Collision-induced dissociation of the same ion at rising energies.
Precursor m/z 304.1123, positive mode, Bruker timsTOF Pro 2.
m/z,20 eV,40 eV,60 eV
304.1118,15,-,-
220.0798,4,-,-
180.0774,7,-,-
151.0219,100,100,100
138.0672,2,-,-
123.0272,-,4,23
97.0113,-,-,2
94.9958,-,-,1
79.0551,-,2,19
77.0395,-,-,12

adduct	[M+H]+
formula	C15H17N3O2S
smiles	Cc1nc(C2CCCN2C(=O)c2cc3c(s2)CCC3)no1
